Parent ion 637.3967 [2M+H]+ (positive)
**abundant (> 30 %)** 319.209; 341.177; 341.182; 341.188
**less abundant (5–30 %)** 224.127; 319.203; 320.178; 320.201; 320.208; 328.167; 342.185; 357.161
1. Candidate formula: C18H26N2O3
2. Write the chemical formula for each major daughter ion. 319.203 C18H27N2O3+
3. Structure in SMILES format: CC(=O)NCc1ccc(C(=O)N2CCCC2C2CCCCC2)o1
4. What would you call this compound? N-{[5-(2-cyclohexylpyrrolidine-1-carbonyl)furan-2-yl]methyl}acetamide
5. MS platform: Bruker timsTOF Pro 2
6. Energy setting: 20 eV
7. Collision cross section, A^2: 250.2
